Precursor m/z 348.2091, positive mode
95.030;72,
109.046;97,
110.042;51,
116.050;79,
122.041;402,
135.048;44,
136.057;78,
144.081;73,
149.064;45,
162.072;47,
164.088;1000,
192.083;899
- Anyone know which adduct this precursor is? [M+H]+
- Candidate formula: C19H26FN3O2
- Interpreted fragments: 192.083 C11H11FNO+, 164.088 C10H11FN+, 122.041 C7H5FN+
- Which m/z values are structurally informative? 109.046 = fluorobenzyl
- Functional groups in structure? amide; aniline nitrogen; benzene ring; piperidine; pyrrolidine; aryl fluoride
- Identify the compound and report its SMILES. CCC(=O)NC1CCCN(C(=O)c2ccc(N3CCCC3)c(F)c2)C1
- MS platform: Bruker timsTOF Pro 2
- Which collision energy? 60 eV
- Collision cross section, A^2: 187.1
